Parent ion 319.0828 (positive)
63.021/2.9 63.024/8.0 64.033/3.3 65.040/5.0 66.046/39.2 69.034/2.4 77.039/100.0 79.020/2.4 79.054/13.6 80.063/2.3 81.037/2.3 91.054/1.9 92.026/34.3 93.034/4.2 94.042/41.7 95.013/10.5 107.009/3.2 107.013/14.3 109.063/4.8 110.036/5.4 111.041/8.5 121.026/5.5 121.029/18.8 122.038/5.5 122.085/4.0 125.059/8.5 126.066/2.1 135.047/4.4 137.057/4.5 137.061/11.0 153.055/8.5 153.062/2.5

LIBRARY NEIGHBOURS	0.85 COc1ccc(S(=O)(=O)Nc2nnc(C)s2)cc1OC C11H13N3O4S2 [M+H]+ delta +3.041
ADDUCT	[M+Na]+
FORMULA	C14H17ClN2O3
PRECURSOR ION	C14H17ClN2NaO3+
SMILES	N1CCCCC(NC(=O)COc2ccccc2Cl)C1=O
NAME	2-(2-chlorophenoxy)-N-(2-oxoazepan-3-yl)acetamide
INSTRUMENT	Bruker timsTOF Pro 2
COLLISION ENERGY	60 eV
CCS	172.8
